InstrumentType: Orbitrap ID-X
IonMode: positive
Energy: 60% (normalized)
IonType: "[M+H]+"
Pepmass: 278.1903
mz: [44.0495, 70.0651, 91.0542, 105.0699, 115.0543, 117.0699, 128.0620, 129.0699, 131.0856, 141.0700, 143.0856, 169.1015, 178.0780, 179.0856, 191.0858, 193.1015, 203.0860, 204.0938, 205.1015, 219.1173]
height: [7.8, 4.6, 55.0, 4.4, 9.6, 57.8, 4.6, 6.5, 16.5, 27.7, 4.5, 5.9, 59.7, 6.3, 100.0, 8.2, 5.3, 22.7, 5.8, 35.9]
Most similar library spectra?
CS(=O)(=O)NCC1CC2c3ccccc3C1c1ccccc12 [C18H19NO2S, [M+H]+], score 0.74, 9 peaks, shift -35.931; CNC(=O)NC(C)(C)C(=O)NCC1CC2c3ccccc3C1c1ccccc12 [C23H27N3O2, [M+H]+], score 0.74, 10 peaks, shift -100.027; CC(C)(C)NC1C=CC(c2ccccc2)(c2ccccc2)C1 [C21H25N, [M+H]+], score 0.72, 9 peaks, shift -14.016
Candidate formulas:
C20H23N (-0.1 ppm), C10H21F2N7 (+1.3 ppm), C12H27N3O2S (+2.3 ppm), C17H24FNO (-4.2 ppm)
What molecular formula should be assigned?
C20H23N
Top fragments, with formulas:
219.1173 C17H15+; 204.0938 C16H12+; 191.0858 C15H11+; 178.0780 C14H10+; 141.0700 C11H9+; 131.0856 C10H11+; 117.0699 C9H9+; 91.0542 C7H7+
Ontology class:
Benzenoids / Anthracenes
Output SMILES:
CNCCCC12CCC(c3ccccc31)c1ccccc12
What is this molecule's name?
maprotiline
